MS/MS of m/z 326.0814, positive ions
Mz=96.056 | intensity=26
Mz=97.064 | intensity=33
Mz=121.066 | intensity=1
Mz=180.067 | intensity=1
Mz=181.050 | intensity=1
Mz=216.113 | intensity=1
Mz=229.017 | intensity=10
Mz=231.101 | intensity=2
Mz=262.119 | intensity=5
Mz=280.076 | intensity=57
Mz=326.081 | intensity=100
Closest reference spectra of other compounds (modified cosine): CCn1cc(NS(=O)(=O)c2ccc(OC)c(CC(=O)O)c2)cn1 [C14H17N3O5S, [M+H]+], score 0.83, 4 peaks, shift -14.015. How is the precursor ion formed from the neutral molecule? [M+H]+. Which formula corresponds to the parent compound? C13H15N3O5S. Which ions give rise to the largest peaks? 280.076 C12H14N3O3S+, 229.017 C9H9O5S+, 96.056 C4H6N3+. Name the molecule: 2-{4-methoxy-3-[(1-methyl-1H-pyrazol-4-yl)sulfamoyl]phenyl}acetic acid. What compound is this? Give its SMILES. COc1ccc(CC(=O)O)cc1S(=O)(=O)Nc1cnn(C)c1. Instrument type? Bruker timsTOF Pro 2. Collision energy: 20 eV. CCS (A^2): 167.8.
